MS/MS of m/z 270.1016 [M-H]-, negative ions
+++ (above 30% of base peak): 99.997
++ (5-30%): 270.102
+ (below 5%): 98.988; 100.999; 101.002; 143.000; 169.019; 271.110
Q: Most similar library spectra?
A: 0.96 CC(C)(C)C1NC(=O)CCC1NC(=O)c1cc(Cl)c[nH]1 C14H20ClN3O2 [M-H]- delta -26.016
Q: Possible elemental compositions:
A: C12H18ClN3O2 (+0.4 ppm), C10H17N5O2S (-5.2 ppm), C18H13N3 (-7.6 ppm), C9H18FNO7 (+7.9 ppm); 21 CHNOPSFCl formulas within 10 ppm
Q: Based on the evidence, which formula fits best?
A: C12H18ClN3O2
Q: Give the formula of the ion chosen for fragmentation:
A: C12H17ClN3O2-
Q: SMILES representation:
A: CC1COCCN1CCNC(=O)c1cc(Cl)c[nH]1
Q: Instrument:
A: Bruker timsTOF Pro 2
Q: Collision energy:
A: 40 eV
Q: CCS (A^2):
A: 166.0
